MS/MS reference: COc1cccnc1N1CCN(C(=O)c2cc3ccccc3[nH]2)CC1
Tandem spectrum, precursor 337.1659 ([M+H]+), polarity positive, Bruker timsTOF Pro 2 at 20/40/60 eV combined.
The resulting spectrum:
337.166 -> I=50 [C19H21N4O2+]
220.108 -> I=24 [C11H14N3O2+]
194.129 -> I=100 [C10H16N3O+]
192.114 -> I=2 [C10H14N3O+]
187.087 -> I=3 [C11H11N2O+]
178.098 -> I=2 [C9H12N3O+]
151.087 -> I=72 [C8H11N2O+]
144.045 -> I=62 [C9H6NO+]
136.063 -> I=32 [C7H8N2O+]
135.056 -> I=16 [C7H7N2O+]
125.071 -> I=4 [C6H9N2O+]
121.040 -> I=3 [C6H5N2O+]
116.050 -> I=22 [C8H6N+]
89.039 -> I=24
Collision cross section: 179.4
